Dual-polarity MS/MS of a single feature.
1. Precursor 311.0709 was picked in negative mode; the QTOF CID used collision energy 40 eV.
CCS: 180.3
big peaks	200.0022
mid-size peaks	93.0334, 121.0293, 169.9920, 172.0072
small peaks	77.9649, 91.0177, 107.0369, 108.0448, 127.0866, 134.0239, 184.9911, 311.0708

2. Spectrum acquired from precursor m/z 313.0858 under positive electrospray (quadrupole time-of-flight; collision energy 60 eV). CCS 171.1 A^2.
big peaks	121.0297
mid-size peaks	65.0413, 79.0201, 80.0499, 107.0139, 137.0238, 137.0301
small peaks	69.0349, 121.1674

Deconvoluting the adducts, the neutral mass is 312.0782 from 311.0709 as [M-H]-, 312.0785 from 313.0858 as [M+H]+.
Q: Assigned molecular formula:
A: C13H16N2O5S
Q: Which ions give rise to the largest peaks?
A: from the [M+H]+ precursor, 137.0301 C7H7NS+; 121.0297 C7H5O2+; 107.0139 C6H3O2+; 80.0499 C5H6N+; 69.0349 C4H5O+
Q: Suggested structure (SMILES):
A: CC1NC(=O)CCC1NS(=O)(=O)c1ccc2c(c1)OCO2
